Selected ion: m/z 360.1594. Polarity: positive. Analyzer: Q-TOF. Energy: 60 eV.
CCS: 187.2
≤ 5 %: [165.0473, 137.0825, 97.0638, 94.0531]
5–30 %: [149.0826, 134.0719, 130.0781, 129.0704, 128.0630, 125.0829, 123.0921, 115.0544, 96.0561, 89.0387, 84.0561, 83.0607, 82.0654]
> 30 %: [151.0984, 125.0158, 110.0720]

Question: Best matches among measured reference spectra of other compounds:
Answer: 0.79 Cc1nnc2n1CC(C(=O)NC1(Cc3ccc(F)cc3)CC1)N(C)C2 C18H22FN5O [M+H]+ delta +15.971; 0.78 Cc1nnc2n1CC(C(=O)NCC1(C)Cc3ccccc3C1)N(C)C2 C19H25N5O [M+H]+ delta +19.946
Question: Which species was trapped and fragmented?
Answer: [M+H]+
Question: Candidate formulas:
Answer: C15H31ClFNOS2 (+0.4 ppm), C15H25N3O5S (+1.8 ppm), C18H22ClN5O (+2.3 ppm), C20H22FNO4 (-3.2 ppm), C13H22ClF4N5 (+6.0 ppm); 68 CHNOPSFCl formulas within 10 ppm
Question: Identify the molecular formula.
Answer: C18H22ClN5O
Question: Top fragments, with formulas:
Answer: 151.0984 C7H11N4+; 130.0781 C10H10+; 125.0158 C7H6Cl+; 110.0720 C5H8N3+; 84.0561 C3H6N3+
Question: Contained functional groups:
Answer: amide; tertiary amine; benzene ring; aryl chloride
Question: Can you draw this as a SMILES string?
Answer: N1(C(=O)C2Cn3c(C)nnc3CN2C)CC(Cc2ccccc2Cl)C1
